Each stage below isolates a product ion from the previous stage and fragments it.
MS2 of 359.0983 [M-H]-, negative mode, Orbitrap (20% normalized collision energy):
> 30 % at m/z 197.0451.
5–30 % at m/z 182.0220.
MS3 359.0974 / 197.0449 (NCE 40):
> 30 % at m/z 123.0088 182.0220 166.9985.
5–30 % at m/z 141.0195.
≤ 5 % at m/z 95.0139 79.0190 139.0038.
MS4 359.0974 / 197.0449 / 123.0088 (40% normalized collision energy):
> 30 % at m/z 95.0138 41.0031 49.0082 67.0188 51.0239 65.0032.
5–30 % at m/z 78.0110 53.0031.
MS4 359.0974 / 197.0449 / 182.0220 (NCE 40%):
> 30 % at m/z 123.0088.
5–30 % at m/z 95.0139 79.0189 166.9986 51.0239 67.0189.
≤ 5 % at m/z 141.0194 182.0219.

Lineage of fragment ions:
C15H19O10-, minus C6H10O5 gives C9H9O5-, minus C3H6O2 gives C6H3O3-
C15H19O10-, minus C6H10O5 gives C9H9O5-, minus CH3 gives C8H6O5-
1. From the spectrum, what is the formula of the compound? C15H20O10
2. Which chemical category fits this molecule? Tannins / Hydrolyzable tannins
3. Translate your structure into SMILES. COc1cc(C(=O)OC2OC(CO)C(O)C(O)C2O)cc(O)c1OC
4. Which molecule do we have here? [3,4,5-trihydroxy-6-(hydroxymethyl)oxan-2-yl] 3-hydroxy-4,5-dimethoxybenzoate
